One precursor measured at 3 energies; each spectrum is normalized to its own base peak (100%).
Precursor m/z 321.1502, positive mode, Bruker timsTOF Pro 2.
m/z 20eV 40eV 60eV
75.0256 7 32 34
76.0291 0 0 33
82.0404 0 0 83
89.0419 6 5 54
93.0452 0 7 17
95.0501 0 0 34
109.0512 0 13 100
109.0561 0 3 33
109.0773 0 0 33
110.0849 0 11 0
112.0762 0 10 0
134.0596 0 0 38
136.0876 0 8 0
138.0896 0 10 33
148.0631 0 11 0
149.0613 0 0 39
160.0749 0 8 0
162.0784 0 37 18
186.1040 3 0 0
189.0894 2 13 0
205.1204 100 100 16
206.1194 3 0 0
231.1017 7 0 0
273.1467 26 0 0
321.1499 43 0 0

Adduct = [M+H]+
Fragments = 273.1467 C13H17N6O+, 205.1204 C9H13N6+, 189.0894 C8H9N6+, 162.0784 C7H8N5+, 148.0631 C6H6N5+, 138.0896 C8H12NO+, 134.0596 C8H8NO+, 110.0849 C6H10N2+
Formula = C14H20N6OS
Smiles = N1(C(=O)CC(C)SC)CCN(c2cncc3ncnn23)CC1
